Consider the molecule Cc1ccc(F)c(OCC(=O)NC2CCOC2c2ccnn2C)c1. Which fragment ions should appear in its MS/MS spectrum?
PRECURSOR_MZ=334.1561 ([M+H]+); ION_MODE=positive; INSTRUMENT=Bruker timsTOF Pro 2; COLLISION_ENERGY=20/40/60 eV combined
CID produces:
large, over 30%: 252.1038 [C13H15FNO3+] / 334.1563 [C17H21FN3O3+]
medium, 5 to 30%: 83.0610 [C4H7N2+] / 91.0551 / 95.0609 [C5H7N2+] / 109.0451 [C7H6F+] / 111.0601 [C7H8F+] / 138.0677 / 139.0629 / 150.1038 / 151.0882 / 162.1035 / 180.1140 / 190.0985 / 191.1059 / 316.1459 [C17H19FN3O2+]
Collision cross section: 181.8
